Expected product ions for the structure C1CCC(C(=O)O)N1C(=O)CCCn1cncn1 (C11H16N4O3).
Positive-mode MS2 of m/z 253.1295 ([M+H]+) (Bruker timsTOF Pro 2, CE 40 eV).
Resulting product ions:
m/z=70.067; int=17; ion=C4H8N+
m/z=114.056; int=50; ion=C5H8NO2+
m/z=116.071; int=9; ion=C5H10NO2+
m/z=138.092; int=4; ion=C8H12NO+
m/z=184.098; int=100; ion=C9H14NO3+
